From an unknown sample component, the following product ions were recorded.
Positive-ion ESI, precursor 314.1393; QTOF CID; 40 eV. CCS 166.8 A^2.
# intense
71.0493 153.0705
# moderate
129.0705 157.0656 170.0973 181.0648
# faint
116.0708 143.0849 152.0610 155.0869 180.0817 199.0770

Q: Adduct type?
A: [M+H]+
Q: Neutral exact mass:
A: 313.1314
Q: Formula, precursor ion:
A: C18H20NO4+
Q: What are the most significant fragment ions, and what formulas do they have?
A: 170.0973 C12H12N+; 153.0705 C12H9+; 71.0493 C4H7O+
Q: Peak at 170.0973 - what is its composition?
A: C12H12N+
Q: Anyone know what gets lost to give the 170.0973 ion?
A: C6H8O4
Q: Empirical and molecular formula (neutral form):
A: C18H19NO4
Q: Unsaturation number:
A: 10
Q: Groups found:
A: carboxylic acid, amide, benzene ring
Q: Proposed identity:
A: 3-(naphthalen-1-yl)-2-{[(2S)-oxolan-2-yl]formamido}propanoic acid
Q: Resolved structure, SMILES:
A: O=C(O)C(Cc1cccc2ccccc12)NC(=O)C1CCCO1
